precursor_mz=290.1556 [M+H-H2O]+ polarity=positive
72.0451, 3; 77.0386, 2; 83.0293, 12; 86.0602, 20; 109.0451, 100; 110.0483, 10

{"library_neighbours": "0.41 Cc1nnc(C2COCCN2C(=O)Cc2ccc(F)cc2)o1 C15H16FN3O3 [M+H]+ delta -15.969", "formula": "C17H22FNO3", "fragments": "109.0451 C7H6F+; 86.0602 C4H8NO+; 72.0451 C3H6NO+", "groups": "amide, alcohol, benzene ring, morpholine, aryl fluoride", "smiles": "O=C(Cc1ccc(F)cc1)N1CCOCC1C1CCCC1O", "instrument": "Bruker timsTOF Pro 2", "collision_energy": "60 eV", "ccs": "163.6"}
